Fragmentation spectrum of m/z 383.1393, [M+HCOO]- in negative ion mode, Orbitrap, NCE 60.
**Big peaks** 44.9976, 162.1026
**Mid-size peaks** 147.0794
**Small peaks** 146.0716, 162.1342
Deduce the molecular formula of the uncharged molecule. C15H22N4O3S
Which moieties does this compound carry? aniline nitrogen; sulfonamide; urea; benzene ring
Top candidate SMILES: Cc1cc2c(cc1NC(=O)NC1CCCC1)N(C)S(=O)(=O)N2C
